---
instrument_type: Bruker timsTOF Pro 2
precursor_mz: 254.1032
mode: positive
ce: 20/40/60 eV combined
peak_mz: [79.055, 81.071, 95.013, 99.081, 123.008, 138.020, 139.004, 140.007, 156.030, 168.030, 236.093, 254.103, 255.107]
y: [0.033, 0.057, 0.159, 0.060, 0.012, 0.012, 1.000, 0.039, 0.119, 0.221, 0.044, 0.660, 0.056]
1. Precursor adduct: [M+H]+
2. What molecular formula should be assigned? C12H15NO5
3. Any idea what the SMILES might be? O=C(O)c1ccc(C(=O)NCC2CCCOC2)o1
